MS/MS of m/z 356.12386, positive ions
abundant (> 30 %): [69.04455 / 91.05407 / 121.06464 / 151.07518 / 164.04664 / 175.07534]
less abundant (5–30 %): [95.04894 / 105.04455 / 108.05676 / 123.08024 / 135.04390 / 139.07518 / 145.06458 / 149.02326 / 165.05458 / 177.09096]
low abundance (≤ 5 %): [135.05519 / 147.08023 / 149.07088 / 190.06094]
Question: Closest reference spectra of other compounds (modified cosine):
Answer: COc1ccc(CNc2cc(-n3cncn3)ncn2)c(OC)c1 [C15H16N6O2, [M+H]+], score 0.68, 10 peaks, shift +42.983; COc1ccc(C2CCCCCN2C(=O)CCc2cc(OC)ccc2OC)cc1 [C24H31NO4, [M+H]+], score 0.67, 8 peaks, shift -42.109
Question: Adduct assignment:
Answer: [M+H]+
Question: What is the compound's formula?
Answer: C18H17N3O5
Question: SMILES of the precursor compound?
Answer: COc1ccc(OC)c(C(=O)Cn2cccc(-c3nc(C)no3)c2=O)c1
Question: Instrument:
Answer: Orbitrap ID-X
Question: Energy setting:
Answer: NCE 60%
